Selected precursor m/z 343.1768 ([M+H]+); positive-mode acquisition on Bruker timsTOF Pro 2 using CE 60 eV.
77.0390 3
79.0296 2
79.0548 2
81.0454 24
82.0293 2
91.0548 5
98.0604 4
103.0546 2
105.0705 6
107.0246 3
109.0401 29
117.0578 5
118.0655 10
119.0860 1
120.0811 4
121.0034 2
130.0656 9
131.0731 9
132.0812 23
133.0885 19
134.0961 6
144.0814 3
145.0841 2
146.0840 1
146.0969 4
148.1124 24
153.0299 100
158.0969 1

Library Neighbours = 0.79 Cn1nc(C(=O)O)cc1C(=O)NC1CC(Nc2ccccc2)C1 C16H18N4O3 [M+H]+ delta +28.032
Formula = C18H22N4O3
Smiles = Cc1ccc(N2CCN(C(=O)c3cc(C(=O)O)nn3C)CC2)c(C)c1
Name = 5-[4-(2,4-dimethylphenyl)piperazine-1-carbonyl]-1-methyl-1H-pyrazole-3-carboxylic acid
